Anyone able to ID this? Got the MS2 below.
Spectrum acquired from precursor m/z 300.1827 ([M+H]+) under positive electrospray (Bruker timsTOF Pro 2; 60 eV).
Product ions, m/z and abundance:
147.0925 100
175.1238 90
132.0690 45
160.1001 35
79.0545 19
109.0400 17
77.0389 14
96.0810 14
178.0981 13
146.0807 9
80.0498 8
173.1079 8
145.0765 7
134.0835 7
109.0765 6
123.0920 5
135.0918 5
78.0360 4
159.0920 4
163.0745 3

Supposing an [M+H]+ ion, M works out to 300.1827 - 1.0073 = 299.1754 Da.
Even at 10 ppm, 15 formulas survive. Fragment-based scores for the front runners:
C13H22FN5O2 -1.1 ppm, 93%
C8H23ClFN9 +1.8 ppm, 54%
C16H21N5O +2.7 ppm, 95%
C14H26N3O2P -2.8 ppm, 91%
C13H25N5OS -8.5 ppm, 91%
Fragment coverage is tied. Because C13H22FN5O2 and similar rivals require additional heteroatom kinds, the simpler C16H21N5O is chosen (+2.7 ppm; RDBE 9).
Sub-formulas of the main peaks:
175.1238 C11H15N2+, loss of C5H7N3O
160.1001 C10H12N2+, loss of C6H10N3O
147.0925 C9H11N2+, loss of C7H11N3O
132.0690 C8H8N2+, loss of C8H14N3O
109.0400 C5H5N2O+, loss of C11H17N3
Here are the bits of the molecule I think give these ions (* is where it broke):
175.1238 *CCCC(*)c1nc2c([nH]1)CCCC2
160.1001 *CCC(*)c1nc2c([nH]1)CCCC2
147.0925 *CC(*)c1nc2c([nH]1)CCCC2
132.0690 *C(*)c1nc2c([nH]1)CCCC2
We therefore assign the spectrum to COc1ccnc(N2CCCC2c2nc3c([nH]2)CCCC3)n1, a compound of formula C16H21N5O.
